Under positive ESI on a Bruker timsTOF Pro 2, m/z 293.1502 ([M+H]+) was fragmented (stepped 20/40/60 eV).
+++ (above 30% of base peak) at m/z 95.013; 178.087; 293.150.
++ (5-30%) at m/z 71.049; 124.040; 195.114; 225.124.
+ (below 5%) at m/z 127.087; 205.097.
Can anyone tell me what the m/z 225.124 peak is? C11H17N2O3+
How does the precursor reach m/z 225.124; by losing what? C4H4O
What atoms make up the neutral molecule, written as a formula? C15H20N2O4
Key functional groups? amide; piperidine; furan
Structure, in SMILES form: c1ccoc1C(=O)N1CCC(NC(=O)C2CCCO2)CC1
